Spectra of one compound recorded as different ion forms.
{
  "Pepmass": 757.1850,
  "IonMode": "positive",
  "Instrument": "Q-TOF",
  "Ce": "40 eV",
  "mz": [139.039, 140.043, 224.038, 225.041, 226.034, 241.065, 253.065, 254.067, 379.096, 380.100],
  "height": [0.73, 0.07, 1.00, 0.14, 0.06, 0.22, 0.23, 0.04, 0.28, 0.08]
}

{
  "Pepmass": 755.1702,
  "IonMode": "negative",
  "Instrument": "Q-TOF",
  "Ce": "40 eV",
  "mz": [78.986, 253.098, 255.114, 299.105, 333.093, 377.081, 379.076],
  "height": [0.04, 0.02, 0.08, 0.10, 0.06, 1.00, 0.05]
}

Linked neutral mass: 378.0889 from 757.1850 as [2M+H]+; 378.0887 from 755.1702 as [2M-H]-
Question: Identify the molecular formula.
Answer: C17H18N2O6S
Question: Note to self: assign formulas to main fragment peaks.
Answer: from the [2M+H]+ precursor, 224.038 C10H10NO3S+; 139.039 C7H7O3+
Question: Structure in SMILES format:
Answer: Cc1oc(CNC(=O)c2ccc3c(c2)CCN3S(C)(=O)=O)cc1C(=O)O
